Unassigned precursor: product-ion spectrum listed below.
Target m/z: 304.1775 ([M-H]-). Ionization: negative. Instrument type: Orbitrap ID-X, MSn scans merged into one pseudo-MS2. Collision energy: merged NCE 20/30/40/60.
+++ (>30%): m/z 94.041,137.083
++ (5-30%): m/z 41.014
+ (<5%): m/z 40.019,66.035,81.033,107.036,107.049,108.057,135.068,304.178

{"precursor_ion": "C15H22N5O2-", "formula": "C15H23N5O2", "rdbe": "7", "smiles": "CC(=O)NC1(C(=O)N2CCC(c3ncn[nH]3)C2)CCCCC1"}
